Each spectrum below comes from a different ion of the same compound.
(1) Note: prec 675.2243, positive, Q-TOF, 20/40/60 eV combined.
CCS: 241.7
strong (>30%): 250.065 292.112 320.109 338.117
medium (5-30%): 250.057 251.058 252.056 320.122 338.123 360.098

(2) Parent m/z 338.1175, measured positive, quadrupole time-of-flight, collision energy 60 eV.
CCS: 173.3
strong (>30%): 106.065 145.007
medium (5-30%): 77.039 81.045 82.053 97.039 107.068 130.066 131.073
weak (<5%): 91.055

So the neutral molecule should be 337.1085 from 675.2243 as [2M+H]+; 337.1102 from 338.1175 as [M+H]+.
1. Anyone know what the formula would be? C15H19N3O4S
2. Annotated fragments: from the [2M+H]+ precursor, 338.117 C15H20N3O4S+; 292.112 C14H18N3O2S+; 250.065 C11H12N3O2S+
3. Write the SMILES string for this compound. CCC(Cc1ccc(NS(=O)(=O)c2cn[nH]c2C)cc1)C(=O)O
